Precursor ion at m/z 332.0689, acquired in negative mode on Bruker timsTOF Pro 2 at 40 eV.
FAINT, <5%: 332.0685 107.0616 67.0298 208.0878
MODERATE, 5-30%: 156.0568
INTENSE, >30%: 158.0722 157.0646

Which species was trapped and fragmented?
[M-H]-
Main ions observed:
158.0722 C9H8N3-, 156.0568 C9H6N3-
MolecularFormula:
C13H14F3N3O2S
What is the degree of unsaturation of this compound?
7
Contained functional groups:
aniline nitrogen, sulfonamide, benzene ring, imidazole, trifluoromethyl
SMILES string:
FC(F)(F)CCCS(=O)(=O)Nc1cccc(-n2ccnc2)c1
